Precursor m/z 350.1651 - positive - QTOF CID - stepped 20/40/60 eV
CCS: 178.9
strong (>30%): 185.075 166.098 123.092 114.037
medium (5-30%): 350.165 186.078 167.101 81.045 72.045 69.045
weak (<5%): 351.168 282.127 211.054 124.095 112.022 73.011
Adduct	[M+H]+
Neutral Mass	349.1572
Precursor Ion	C16H24N5O2S+
Fragments	185.075 C8H13N2OS+, 166.098 C8H12N3O+, 123.092 C7H11N2+
Formula	C16H23N5O2S
Rdbe	8
Smiles	Cc1csc(C2CN(C(=O)NCC(C)Cn3cccn3)CCO2)n1
